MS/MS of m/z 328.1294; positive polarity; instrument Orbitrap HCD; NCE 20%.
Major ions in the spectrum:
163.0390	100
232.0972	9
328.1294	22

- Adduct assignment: [M+H]+
- Candidate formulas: C17H17N3O4 (+0.7 ppm), C10H23ClN5O3P (-1.8 ppm), C10H14F5N7 (-2.9 ppm), C14H24ClF2NOS (-4.3 ppm); 25 CHNOPSFCl formulas within 5 ppm
- So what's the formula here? C17H17N3O4
- Which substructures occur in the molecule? amide, benzene ring, pyrrolidine
- Resolved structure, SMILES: O=C(c1cccc2c1OCCO2)N1CCC(Oc2cnccn2)C1
